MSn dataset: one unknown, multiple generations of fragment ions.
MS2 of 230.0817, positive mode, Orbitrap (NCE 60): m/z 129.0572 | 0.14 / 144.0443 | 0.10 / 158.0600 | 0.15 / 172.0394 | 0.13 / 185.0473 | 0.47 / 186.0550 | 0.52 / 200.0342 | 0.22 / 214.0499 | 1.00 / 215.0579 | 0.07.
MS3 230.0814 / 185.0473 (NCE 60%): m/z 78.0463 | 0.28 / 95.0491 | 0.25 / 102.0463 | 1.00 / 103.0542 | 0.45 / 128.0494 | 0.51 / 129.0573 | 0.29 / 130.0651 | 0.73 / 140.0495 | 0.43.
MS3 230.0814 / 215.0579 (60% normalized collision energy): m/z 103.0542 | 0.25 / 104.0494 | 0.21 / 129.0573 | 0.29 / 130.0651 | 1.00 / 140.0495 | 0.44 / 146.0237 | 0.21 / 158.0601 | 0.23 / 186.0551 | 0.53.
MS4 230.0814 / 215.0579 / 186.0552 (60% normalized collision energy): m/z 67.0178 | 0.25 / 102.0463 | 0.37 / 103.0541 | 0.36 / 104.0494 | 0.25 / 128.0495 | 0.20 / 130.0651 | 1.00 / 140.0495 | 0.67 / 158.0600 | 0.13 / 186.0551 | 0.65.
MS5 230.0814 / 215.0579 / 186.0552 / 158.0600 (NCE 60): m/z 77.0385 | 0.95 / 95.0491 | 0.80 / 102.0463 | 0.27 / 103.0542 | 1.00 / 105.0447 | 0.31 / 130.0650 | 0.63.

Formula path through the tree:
C13H12NO3+, minus C2H5O gives C11H7NO2+
C13H12NO3+, minus CH3 gives C12H9NO3+, minus CHO gives C11H8NO2+, minus CO gives C10H8NO+
Q: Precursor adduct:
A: [M+H]+
Q: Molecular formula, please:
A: C13H11NO3
Q: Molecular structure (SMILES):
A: COc1ccc2nc3occc3c(OC)c2c1
Q: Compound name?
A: Pteleine
Q: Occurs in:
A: Vepris nobilis, Melicope semecarpifolia and 2 more
